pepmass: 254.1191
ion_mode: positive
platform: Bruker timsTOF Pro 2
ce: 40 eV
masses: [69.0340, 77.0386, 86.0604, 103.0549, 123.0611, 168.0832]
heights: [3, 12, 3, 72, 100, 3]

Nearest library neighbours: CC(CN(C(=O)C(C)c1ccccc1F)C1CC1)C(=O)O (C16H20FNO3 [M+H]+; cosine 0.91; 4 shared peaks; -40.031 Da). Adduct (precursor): [M+H]+. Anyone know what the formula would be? C13H16FNO3. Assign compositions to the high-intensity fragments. 123.0611 C8H8F+; 77.0386 C6H5+. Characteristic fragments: 77.0386 = phenyl. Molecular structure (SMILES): CC(C(=O)NC(C)CC(=O)O)c1cccc(F)c1.
